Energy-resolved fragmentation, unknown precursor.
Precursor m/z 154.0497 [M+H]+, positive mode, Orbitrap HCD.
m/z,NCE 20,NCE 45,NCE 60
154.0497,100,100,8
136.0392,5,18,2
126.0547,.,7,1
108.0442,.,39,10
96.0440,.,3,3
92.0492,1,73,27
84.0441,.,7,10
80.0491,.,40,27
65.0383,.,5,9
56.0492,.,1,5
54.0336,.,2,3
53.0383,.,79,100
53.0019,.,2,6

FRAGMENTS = 136.0392 C7H6NO2+, 108.0442 C6H6NO+, 92.0492 C6H6N+, 80.0491 C5H6N+
FORMULA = C7H7NO3
SMILES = Cc1c[nH]cc(C(=O)O)c1=O
